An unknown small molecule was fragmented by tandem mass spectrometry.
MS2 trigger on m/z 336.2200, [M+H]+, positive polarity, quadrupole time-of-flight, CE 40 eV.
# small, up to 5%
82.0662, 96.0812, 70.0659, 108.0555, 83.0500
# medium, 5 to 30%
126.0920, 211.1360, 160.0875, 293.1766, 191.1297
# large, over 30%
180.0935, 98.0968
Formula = C17H26FN5O
Groups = amide; secondary amine; aniline nitrogen; piperidine; pyrrolidine; pyrimidine
Smiles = CC1NCCCC1C(=O)N(C)CC1CC(F)CN1c1ccncn1
Name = N-{[(2S,4S)-4-fluoro-1-(pyrimidin-4-yl)pyrrolidin-2-yl]methyl}-N,2-dimethylpiperidine-3-carboxamide
